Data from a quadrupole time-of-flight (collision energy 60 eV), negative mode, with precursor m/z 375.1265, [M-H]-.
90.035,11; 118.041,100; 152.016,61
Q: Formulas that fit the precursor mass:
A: C21H17FN4O2 (+0.6 ppm), C14H29ClO7S (+4.1 ppm), C10H21N10O2PS (+8.1 ppm), C17H21N4O4P (+9.9 ppm); 121 CHNOPSFCl formulas within 10 ppm
Q: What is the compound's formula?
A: C21H17FN4O2
Q: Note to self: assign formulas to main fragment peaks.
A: 152.016 C7H3FNO2-; 118.041 C6H4N3-; 90.035 C6H4N-
Q: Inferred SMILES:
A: COc1cc(F)ccc1NC(=O)c1ccc(Cn2nnc3ccccc32)cc1
